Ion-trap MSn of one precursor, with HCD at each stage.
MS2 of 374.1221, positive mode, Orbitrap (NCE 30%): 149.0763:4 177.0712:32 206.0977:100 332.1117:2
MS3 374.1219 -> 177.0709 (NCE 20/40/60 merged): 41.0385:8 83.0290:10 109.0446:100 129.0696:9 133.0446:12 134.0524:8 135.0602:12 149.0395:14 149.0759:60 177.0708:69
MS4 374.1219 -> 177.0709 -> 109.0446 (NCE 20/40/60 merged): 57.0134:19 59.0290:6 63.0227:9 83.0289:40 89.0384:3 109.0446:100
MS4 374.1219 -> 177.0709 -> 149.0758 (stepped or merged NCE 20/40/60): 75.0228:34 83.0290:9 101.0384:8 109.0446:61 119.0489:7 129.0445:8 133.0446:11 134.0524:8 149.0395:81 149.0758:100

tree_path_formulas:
C20H21FNO3S+ -(C9H11NO2S)-> C11H10FO+ -(C4H4O)-> C7H6F+
C20H21FNO3S+ -(C9H11NO2S)-> C11H10FO+ -(CO)-> C10H10F+
Q: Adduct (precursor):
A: [M+H]+
Q: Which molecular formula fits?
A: C20H20FNO3S
Q: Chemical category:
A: Thienopyridines
Q: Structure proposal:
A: C1(C(=O)C(c2ccccc2F)N2CCc3sc(OC(C)=O)cc3C2)CC1
Q: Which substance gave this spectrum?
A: Prasugrel
